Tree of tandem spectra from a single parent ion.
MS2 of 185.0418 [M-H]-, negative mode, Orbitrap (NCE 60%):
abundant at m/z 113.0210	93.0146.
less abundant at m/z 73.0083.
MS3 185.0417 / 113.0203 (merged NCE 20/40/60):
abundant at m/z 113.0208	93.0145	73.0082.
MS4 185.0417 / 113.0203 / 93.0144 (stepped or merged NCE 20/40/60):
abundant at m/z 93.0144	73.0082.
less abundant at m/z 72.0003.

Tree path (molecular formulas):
C9H7F2O2-, minus C3H4O2 gives C6H3F2-, minus FH gives C6H2F-
{"formula": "C9H8F2O2", "smiles": "O=C(O)CCc1ccc(F)c(F)c1", "name": "3,4-Difluorohydrocinnamic acid"}
